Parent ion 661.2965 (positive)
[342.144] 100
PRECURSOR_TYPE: [2M+Na]+. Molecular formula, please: C16H21N3O4. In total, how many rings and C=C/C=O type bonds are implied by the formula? 8. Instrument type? Bruker timsTOF Pro 2. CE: 20 eV. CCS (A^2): 272.9.
